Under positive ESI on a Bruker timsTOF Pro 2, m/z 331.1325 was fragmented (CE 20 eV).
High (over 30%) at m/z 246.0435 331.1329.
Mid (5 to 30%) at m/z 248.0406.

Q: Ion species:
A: [M+H]+
Q: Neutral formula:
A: C17H19ClN4O
Q: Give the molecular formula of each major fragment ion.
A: 246.0435 C12H9ClN3O+
Q: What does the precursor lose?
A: C5H11N (piperidine) to 246.0435
Q: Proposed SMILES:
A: O=C(c1cnc(NCc2cccnc2)c(Cl)c1)N1CCCCC1
